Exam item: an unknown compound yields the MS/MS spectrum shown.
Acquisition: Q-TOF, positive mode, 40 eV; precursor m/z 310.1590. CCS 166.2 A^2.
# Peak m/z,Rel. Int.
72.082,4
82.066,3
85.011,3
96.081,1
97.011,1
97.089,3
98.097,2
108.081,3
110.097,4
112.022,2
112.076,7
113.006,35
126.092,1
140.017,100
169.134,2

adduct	[M+H]+
formula	C15H23N3O2S
smiles	CCN1CCC2OCCN(Cc3cc(C(N)=O)cs3)C2C1
